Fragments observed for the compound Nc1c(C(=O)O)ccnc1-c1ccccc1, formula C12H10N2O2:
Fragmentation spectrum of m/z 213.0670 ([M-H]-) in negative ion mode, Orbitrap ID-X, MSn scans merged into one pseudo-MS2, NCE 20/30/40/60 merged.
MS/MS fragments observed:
**large [>30%]** 167.0609 169.0765
**medium [5-30%]** 141.0456 165.0456
**small [<5%]** 213.0661
